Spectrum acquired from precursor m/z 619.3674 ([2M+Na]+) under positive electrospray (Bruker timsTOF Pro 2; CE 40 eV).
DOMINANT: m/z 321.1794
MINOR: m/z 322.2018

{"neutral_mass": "298.1893", "formula": "C15H26N2O4", "fragments": "321.1794 C15H26N2NaO4+"}
